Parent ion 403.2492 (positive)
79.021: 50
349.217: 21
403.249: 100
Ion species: [M+H]+
What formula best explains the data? C24H34O5
Which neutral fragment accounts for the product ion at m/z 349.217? H6O3
Pathway/superclass/class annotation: Terpenoids; Steroids
Substructures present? alcohol; steroid-type tetracycle
Which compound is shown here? 19-Hydroxybufalin
Proposed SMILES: CC12CCC3C(CCC4CC(O)CCC43CO)C1(O)CCC2c1ccc(=O)oc1
Associated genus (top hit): Duttaphrynus
Which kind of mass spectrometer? Orbitrap ID-X
Energy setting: NCE 20%
